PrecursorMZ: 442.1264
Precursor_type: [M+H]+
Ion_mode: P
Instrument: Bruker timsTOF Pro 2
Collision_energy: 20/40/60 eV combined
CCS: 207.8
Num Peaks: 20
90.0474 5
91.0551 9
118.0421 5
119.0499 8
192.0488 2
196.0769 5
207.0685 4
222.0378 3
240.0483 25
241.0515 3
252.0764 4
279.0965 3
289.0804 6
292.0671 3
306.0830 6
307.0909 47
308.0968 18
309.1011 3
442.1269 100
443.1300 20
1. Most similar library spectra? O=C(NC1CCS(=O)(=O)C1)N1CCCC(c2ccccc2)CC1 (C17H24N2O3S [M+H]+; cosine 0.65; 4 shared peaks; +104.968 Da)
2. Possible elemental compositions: C22H23N3O3S2 (+2.4 ppm), C14H19F4N7O3S (-3.4 ppm), C14H23N3O13 (-9.0 ppm); 251 CHNOPSFCl formulas within 10 ppm
3. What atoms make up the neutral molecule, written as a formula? C22H23N3O3S2
4. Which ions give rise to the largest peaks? 307.0909 C18H15N2OS+, 289.0804 C18H13N2S+, 279.0965 C17H15N2S+, 119.0499 C8H7O+, 91.0551 C7H7+, 90.0474 C7H6+
5. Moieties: amide, sulfone, tertiary amine, benzene ring, thiazole
6. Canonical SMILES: O=C(Nc1ccc2nc(C3CC3)sc2c1)c1cccc(CN2CCS(=O)(=O)CC2)c1
7. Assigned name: N-(2-cyclopropyl-1,3-benzothiazol-6-yl)-3-[(1,1-dioxo-1lambda6-thiomorpholin-4-yl)methyl]benzamide
